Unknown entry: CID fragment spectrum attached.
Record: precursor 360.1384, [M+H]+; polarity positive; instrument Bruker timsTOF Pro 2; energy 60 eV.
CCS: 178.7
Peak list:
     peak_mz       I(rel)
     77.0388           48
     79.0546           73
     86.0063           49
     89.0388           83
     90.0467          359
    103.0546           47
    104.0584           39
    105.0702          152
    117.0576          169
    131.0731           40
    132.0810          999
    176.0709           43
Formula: C18H21N3O3S
Groups: amide; carbamate; benzene ring; thiazole
Smiles: CC(C)(C)c1ncc(C(=O)NCc2ccc(N3CCOC3=O)cc2)s1
